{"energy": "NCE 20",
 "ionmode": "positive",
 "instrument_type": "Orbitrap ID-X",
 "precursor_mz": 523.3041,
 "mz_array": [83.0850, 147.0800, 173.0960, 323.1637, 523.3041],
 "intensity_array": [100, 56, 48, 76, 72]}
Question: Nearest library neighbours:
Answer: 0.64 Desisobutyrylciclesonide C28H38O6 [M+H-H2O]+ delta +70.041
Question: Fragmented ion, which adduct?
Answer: [M+H-H2O]+
Question: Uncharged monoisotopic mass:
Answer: 540.3087
Question: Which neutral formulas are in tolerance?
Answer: C22H46Cl2N8O3 (+0.7 ppm), C32H44O7 (-2.4 ppm), C31H45ClN4S (+3.8 ppm), C24H50FN4O2PS2 (-4.2 ppm), C23H49ClN6O2S2 (+5.0 ppm); 104 CHNOPSFCl formulas within 5 ppm
Question: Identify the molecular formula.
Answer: C32H44O7
Question: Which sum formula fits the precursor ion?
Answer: C32H43O6+
Question: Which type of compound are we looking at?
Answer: Pregnane steroids
Question: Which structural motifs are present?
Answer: ester, ketone, alcohol, steroid-type tetracycle
Question: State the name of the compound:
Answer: Ciclesonide
Question: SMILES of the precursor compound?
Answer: C1C2C3CCC4=CC(=O)C=CC4(C)C3C(O)CC2(C)C2(C(=O)COC(=O)C(C)C)OC(C3CCCCC3)OC12
